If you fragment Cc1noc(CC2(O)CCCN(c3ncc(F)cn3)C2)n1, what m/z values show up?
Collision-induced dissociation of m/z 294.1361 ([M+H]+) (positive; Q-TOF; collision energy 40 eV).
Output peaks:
114.0469 58 = C4H5FN3+ / 126.0468 166 = C5H5FN3+ / 152.0626 81 = C7H7FN3+ / 164.0625 40 = C8H7FN3+ / 166.0781 65 = C8H9FN3+ / 176.0624 31 = C9H7FN3+ / 177.0700 31 / 179.0734 32 / 180.0946 42 = C9H11FN3+ / 190.0784 88 = C10H9FN3+ / 192.0938 999 = C10H11FN3+ / 207.1048 260
CCS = 160.7
